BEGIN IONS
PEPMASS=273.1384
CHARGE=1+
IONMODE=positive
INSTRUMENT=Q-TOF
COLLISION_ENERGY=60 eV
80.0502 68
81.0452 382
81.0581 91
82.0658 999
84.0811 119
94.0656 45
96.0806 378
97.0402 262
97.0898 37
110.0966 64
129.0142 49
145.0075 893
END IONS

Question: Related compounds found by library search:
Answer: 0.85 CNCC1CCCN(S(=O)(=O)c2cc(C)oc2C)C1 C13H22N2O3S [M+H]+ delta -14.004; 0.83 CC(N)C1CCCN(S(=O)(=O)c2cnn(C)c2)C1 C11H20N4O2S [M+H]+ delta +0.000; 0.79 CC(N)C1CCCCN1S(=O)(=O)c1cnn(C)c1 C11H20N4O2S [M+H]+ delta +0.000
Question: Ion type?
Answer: [M+H]+
Question: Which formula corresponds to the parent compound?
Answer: C11H20N4O2S
Question: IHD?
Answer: 4
Question: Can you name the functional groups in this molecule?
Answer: secondary amine; sulfonamide; piperidine; pyrazole
Question: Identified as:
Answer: methyl({1-[(1-methyl-1H-pyrazol-4-yl)sulfonyl]piperidin-3-yl}methyl)amine
Question: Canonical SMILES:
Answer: CNCC1CCCN(S(=O)(=O)c2cnn(C)c2)C1
